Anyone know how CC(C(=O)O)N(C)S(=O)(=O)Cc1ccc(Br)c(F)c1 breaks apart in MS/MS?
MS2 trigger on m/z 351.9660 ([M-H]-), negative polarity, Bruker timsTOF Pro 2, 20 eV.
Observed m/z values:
peak ProductMz Abund ion
1 78.9189 22 Br-
2 79.9578 23 O3S-
3 102.0559 129 C4H8NO2-
4 186.9564 355 C7H5BrF-
5 230.9463 206
6 250.9183 276 C7H5BrFO2S-
7 269.9939 25
8 272.0085 237
9 279.9453 82 C8H8BrFNO2S-
10 307.9765 32 C10H12BrFNO2S-
11 351.9657 999 C11H12BrFNO4S-
